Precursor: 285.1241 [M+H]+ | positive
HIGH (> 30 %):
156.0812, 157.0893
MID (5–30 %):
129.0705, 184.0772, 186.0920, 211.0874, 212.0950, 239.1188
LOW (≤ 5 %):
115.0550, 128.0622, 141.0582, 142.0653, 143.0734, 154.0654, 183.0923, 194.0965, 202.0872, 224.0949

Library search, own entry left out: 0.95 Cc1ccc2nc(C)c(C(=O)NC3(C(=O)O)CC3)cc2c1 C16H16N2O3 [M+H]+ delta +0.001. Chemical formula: C16H16N2O3. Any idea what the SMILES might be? Cc1ccc2cc(C(=O)NC3(C(=O)O)CC3)c(C)nc2c1. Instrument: Bruker timsTOF Pro 2. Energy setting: 40 eV. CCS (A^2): 166.8.
